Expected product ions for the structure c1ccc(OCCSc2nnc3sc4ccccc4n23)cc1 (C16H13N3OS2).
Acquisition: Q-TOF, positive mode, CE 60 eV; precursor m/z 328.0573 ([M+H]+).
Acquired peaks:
(77.0387,1.00) "C6H5+" / (91.0544,0.29) "C7H7+" / (93.0703,0.09) "C7H9+" / (102.0340,0.56) / (103.0543,0.13) "C8H7+" / (105.0451,0.35) / (108.0032,0.14) / (122.0061,0.19) / (134.0063,0.08) / (149.0174,0.76) / (165.9785,0.11) / (177.9786,0.21)
Ion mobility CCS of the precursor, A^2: 171.9
